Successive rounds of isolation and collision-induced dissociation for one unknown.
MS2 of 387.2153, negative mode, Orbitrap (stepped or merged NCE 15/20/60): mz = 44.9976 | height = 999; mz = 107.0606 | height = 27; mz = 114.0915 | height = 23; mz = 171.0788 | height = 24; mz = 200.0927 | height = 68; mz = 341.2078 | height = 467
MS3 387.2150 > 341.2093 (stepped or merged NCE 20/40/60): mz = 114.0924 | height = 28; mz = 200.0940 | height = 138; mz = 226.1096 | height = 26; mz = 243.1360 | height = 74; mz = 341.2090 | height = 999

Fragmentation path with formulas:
C19H27N6O3- -(CH2O2)-> C18H25N6O-
Q: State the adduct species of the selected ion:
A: [M+HCOO]-
Q: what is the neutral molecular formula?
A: C18H26N6O
Q: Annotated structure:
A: CCC(CC)C(=O)NCCNc1ccc(Nc2cccc(C)n2)nn1
